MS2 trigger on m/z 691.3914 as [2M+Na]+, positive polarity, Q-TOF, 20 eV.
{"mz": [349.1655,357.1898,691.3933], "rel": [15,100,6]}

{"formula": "C17H26N4O3", "fragments": "357.1898 C17H26N4NaO3+"}
